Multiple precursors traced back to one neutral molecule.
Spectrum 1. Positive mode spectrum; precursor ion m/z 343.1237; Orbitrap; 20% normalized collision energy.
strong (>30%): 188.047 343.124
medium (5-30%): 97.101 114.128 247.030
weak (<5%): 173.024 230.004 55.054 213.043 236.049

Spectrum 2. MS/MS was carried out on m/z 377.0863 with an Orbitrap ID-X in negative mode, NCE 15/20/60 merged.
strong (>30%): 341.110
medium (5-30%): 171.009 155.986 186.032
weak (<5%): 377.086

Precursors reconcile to 342.1164 from 343.1237 as [M+H]+; 342.1169 from 377.0863 as [M+Cl]-.
formula	C16H23ClN2O2S
fragments	from the [M+H]+ precursor, 247.030 C9H12ClN2O2S+; 188.047 C8H11ClNO2+; 114.128 C7H16N+; 97.101 C7H13+
smiles	COc1cc(NC(=S)NC2CCCCCC2)c(OC)cc1Cl
